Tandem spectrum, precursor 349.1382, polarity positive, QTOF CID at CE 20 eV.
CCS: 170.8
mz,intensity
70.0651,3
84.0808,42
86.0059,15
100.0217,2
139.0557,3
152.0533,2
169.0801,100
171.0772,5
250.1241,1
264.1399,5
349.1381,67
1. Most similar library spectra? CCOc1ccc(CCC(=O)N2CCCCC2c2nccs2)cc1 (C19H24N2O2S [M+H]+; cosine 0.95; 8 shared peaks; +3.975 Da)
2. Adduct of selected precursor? [M+H]+
3. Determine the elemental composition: C18H21FN2O2S
4. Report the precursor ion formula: C18H22FN2O2S+
5. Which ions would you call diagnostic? 84.0808 = tetrahydropyridinium (piperidine type)
6. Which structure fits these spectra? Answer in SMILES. COc1ccc(CCC(=O)N2CCCCC2c2nccs2)cc1F
7. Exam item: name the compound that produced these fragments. 3-(3-fluoro-4-methoxyphenyl)-1-[2-(1,3-thiazol-2-yl)piperidin-1-yl]propan-1-one
